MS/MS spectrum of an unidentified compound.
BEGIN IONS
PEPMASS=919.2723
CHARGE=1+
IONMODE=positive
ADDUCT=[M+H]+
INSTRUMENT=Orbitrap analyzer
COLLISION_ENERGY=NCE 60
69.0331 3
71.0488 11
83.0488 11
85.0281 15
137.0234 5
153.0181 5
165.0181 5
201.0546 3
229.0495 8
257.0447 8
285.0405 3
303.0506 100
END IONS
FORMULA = C39H50O25
NP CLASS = Shikimates and Phenylpropanoids; Flavonoids
SMILES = CC1OC(OCC2OC(Oc3c(-c4ccc(O)c(O)c4)oc4cc(O)cc(O)c4c3=O)C(OC3OC(C)C(O)C(OC4OC(CO)C(O)C(O)C4O)C3O)C(O)C2O)C(O)C(O)C1O
